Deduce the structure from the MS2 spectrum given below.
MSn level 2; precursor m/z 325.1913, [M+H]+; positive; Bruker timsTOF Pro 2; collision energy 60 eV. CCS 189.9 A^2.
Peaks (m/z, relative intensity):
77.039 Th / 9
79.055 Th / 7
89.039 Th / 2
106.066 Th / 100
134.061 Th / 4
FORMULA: C20H24N2O2
SMILES: COc1ccc(C2CCN(Cc3ccc(C(N)=O)cc3)CC2)cc1
NAME: 4-{[4-(4-methoxyphenyl)piperidin-1-yl]methyl}benzamide
